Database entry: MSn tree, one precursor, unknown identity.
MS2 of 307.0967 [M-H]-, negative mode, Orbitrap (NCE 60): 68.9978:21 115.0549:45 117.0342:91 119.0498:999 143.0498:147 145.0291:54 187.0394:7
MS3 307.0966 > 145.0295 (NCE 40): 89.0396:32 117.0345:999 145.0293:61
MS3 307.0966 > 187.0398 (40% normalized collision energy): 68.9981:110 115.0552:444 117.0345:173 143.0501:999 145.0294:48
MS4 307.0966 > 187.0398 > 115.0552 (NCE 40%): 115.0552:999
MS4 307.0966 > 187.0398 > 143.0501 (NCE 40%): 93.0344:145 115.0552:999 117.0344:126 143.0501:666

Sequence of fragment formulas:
C19H15O4- -(C10H10O2)-> C9H5O2-
C19H15O4- -(C8H8O)-> C11H7O3- -(C2O3)-> C9H7-
C19H15O4- -(C8H8O)-> C11H7O3- -(CO2)-> C10H7O-
FORMULA	C19H16O4
NP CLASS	Shikimates and Phenylpropanoids / Diarylheptanoids / Linear diarylheptanoids
NAME	Bisdemethoxycurcumin
SMILES	O=C(C=Cc1ccc(O)cc1)CC(=O)C=Cc1ccc(O)cc1
MAIN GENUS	Curcuma
